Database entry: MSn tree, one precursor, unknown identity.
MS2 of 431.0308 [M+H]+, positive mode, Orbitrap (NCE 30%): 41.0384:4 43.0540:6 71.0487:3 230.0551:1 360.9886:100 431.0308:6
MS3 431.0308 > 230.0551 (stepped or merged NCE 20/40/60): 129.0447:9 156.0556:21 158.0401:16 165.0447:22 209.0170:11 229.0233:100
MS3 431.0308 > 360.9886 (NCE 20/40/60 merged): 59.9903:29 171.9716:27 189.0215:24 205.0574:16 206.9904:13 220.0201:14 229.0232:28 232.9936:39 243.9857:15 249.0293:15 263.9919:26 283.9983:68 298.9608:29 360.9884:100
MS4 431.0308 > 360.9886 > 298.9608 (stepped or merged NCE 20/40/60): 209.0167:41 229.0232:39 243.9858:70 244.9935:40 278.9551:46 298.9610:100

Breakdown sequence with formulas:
C17H15Cl2F2N4OS+ -(C4H6O)-> C13H9Cl2F2N4S+
Give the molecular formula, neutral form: C17H14Cl2F2N4OS. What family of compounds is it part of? Organoheterocyclic compounds > Azoles > Pyrazoles. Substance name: BMS-5. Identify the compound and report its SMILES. CC(C)C(=O)Nc1ncc(-c2cc(C(F)F)nn2-c2c(Cl)cccc2Cl)s1.
